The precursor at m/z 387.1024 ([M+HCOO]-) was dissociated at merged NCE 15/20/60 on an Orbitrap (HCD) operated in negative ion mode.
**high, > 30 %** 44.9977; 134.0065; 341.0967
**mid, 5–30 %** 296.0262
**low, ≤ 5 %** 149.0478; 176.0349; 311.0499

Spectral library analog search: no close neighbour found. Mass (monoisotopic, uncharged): 342.1038. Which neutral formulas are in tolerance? C18H18N2O3S (+1.1 ppm), C16H20F2N2S2 (+1.8 ppm), C13H19ClN6OS (+3.6 ppm); 45 CHNOPSFCl formulas within 5 ppm. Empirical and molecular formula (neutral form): C18H18N2O3S. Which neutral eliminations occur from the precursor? CH2O2 (formic acid from the adduct) to 341.0967. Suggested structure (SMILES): COc1ccc(C(C)NC(=O)c2ccc3ncsc3c2)cc1OC.
